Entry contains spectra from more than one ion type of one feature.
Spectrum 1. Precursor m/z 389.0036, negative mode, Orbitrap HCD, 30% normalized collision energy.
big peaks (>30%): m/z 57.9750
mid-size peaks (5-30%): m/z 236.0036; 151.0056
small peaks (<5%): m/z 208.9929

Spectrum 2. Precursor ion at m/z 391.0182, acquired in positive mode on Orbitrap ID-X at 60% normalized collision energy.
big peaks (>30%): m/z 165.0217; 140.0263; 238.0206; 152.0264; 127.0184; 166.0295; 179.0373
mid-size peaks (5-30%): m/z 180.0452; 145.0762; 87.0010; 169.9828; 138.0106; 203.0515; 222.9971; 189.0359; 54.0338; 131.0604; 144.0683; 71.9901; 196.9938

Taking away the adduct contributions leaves 390.0109 from 389.0036 as [M-H]-; 390.0109 from 391.0182 as [M+H]+.
Formula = C17H12Cl2N4OS
Fragments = from the [M+H]+ precursor, 238.0206 C10H9ClN3S+; 179.0373 C9H8ClN2+; 165.0217 C8H6ClN2+; 152.0264 C8H7ClN+; 140.0263 C7H7ClN+
Smiles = O=C1CN2NC(=S)N(c3ccc(Cl)cc3)C2=CN1c1ccc(Cl)cc1
Name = 1,7-bis(4-chlorophenyl)-2-thioxo-1,2,3,7-tetrahydro[1,2,4]triazolo[1,5-a]pyrazin-6(5H)-one
